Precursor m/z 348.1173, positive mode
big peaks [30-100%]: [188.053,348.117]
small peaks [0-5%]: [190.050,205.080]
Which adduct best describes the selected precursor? [M+H]+. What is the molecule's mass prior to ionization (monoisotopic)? 347.1092. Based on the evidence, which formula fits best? C20H17N3OS. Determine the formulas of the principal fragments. 188.053 C11H10NS+. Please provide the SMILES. c1cc(C#N)ccc1CC(=O)NC(C)c1nc(-c2ccccc2)cs1. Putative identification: 2-(4-cyanophenyl)-N-[1-(4-phenyl-1,3-thiazol-2-yl)ethyl]acetamide. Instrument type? Bruker timsTOF Pro 2. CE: 20 eV. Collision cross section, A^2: 185.7.
